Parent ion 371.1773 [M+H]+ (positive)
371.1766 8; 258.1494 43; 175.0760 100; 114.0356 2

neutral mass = 370.1693
formula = C21H23FN2O3
precursor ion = C21H24FN2O3+
smiles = CC1(C)COc2c(C(=O)N3CCC(Oc4ncccc4F)CC3)cccc21
instrument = Bruker timsTOF Pro 2
collision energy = 20 eV
ccs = 191.6
